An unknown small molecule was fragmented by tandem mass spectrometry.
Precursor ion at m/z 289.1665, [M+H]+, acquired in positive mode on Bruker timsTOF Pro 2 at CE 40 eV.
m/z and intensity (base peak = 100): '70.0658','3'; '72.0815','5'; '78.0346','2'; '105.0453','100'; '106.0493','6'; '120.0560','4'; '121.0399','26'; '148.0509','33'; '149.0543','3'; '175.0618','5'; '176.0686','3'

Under [M+H]+, neutral M equals 289.1665 - 1.0073 = 288.1592 Da.
Only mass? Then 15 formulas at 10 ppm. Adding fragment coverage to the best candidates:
C8H20N10S -0.3 ppm, 76%
C15H20N4O2 +2.1 ppm, 99%
C8H17FN10O +7.4 ppm, 75%
Looks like C15H20N4O2 is the answer: fragments fit, +2.1 ppm, RDBE 8.
Peak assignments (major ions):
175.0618 C8H7N4O+, loss of C7H14O
148.0509 C7H6N3O+, loss of C8H15NO
121.0399 C6H5N2O+, loss of C9H16N2O
120.0560 C6H6N3+, loss of C9H15NO2
105.0453 C6H5N2+, loss of C9H16N2O2
72.0815 C4H10N+, loss of C11H11N3O2
70.0658 C4H8N+, loss of C11H13N3O2
The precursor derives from 2-methyl-N-{2-methyl-1-[3-(pyridin-4-yl)-1,2,4-oxadiazol-5-yl]propyl}propanamide (C15H20N4O2), SMILES CC(C)C(=O)NC(c1nc(-c2ccncc2)no1)C(C)C.
